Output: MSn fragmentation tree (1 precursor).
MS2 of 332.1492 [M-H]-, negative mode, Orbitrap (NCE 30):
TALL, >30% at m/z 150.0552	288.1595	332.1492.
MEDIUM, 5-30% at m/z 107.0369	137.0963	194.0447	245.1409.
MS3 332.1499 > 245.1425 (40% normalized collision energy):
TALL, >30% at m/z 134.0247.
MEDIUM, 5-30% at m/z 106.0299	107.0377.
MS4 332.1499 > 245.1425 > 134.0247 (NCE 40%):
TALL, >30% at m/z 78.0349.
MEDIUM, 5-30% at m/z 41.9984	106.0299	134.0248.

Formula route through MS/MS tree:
C18H22NO5- -(C3H3O3)-> C15H19NO2- -(C8H15)-> C7H4NO2-
So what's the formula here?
C18H23NO5
SMILES:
C1CCC(CCC(=O)Nc2ccc(OC(C)=O)cc2C(=O)O)CC1
